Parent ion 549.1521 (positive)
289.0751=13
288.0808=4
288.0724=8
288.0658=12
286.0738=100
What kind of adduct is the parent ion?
[2M+Na]+
Assigned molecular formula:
C13H14ClN3O
Which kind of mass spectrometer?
Bruker timsTOF Pro 2
CE:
20/40 eV combined
